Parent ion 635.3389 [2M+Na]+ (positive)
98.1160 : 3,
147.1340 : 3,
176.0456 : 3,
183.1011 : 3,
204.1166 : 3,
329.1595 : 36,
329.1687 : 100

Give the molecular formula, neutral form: C17H23FN2O2. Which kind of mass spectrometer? Bruker timsTOF Pro 2. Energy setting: 60 eV. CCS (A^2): 254.4.
